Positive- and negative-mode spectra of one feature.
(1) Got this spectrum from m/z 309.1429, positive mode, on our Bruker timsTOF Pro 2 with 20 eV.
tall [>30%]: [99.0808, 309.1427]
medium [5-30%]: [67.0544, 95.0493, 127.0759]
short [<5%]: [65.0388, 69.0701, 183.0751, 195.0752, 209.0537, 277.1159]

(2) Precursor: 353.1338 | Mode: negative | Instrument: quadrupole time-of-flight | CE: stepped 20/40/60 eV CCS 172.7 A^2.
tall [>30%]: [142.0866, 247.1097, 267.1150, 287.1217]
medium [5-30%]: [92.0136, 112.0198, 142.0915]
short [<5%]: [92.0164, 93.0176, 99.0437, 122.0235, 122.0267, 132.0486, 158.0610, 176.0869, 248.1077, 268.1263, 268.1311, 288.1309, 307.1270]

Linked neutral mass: 308.1356 from 309.1429 as [M+H]+, 308.1356 from 353.1338 as [M+HCOO]-
{"formula": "C13H19F3N2O3", "fragments": "from the [M+H]+ precursor, 183.0751 C6H10F3N2O+, 127.0759 C7H11O2+, 99.0808 C6H11O+, 95.0493 C6H7O+, 67.0544 C5H7+", "smiles": "COCC1(C(=O)N2CC(C(N)=O)C(C(F)(F)F)C2)CCC1"}
